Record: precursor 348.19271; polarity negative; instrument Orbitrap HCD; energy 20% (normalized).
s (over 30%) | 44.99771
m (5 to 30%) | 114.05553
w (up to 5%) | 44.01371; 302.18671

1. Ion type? [M+HCOO]-
2. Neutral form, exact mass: 303.1947
3. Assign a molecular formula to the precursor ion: C18H26N3O4-
4. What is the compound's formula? C17H25N3O2
5. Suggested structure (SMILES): c1cccc(N2CC3CCC2C3)c1NC(=O)NCCC(C)O
